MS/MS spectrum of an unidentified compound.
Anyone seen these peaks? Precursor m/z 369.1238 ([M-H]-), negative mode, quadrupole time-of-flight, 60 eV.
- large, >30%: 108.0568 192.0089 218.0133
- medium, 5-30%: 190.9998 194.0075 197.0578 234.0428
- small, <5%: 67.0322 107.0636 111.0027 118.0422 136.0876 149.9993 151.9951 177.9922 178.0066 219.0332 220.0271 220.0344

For [M-H]- the neutral molecule weighs 369.1238 + 1.0073 = 370.1311.
Elemental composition C18H19ClN6O (+0.5 ppm, RDBE 12), picked from 109 formulas within 10 ppm.
Main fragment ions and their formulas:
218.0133 C10H5ClN3O-, loss of C8H13N3
190.9998 C9H4ClN2O-, loss of C9H14N4
149.9993 C7H3ClN2-, loss of C11H15N4O
108.0568 C5H6N3-, loss of C13H12ClN3O
Fragment-to-structure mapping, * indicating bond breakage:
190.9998 *Cc1nc2ccc(Cl)cc2c(=O)[nH]1
108.0568 *N(*)c1ccnc(C)n1
Best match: Cc1nccc(N2CCN(Cc3nc4ccc(Cl)cc4c(=O)[nH]3)CC2)n1 [C18H19ClN6O]
